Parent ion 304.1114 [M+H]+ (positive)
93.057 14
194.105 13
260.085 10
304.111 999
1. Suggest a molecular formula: C15H17N3O2S
2. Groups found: alcohol, thioether, pyridine, pyrimidine
3. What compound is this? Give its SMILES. O=c1nc(SCc2ccncc2)c2c(n1CCO)CCC2
4. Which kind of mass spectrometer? Orbitrap ID-X
5. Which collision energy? 20% (normalized)
